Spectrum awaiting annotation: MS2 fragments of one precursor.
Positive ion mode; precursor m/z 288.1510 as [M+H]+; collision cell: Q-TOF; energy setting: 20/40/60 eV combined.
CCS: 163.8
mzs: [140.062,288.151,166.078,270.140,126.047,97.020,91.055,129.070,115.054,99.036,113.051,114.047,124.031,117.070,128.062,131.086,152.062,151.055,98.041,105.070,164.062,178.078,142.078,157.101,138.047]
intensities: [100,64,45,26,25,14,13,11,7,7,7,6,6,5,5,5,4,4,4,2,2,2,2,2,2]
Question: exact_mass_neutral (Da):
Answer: 287.1434
Question: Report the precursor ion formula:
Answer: C16H19FN3O+
Question: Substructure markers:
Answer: 91.055 = benzyl/tropylium
Question: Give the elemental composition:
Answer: C16H18FN3O
Question: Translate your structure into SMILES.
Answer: OCC1CN(c2ncc(F)cn2)CCC1c1ccccc1
Question: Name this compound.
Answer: [(3R,4R)-1-(5-fluoropyrimidin-2-yl)-4-phenylpiperidin-3-yl]methanol
